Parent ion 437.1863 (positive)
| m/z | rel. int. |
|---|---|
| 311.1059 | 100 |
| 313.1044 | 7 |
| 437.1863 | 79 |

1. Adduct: [M+H]+
2. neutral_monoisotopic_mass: 436.1780
3. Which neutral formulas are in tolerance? C17H35ClF2N2O2S2 (-1.4 ppm), C20H28N4O5S (+2.3 ppm), C19H29N6O2PS (-4.6 ppm), C21H29N2O6P (+6.2 ppm), C16H30ClN6O4P (+8.2 ppm); 187 CHNOPSFCl formulas within 10 ppm
4. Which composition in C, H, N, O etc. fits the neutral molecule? C20H28N4O5S
5. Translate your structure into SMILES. O=S(=O)(c1ccc2c(c1)OCCO2)N1CCCN(Cc2noc(C(C)(C)C)n2)CC1
6. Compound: 1-[(5-tert-butyl-1,2,4-oxadiazol-3-yl)methyl]-4-(2,3-dihydro-1,4-benzodioxine-6-sulfonyl)-1,4-diazepane
7. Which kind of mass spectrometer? Bruker timsTOF Pro 2
8. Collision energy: 20 eV
9. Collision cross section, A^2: 207.8
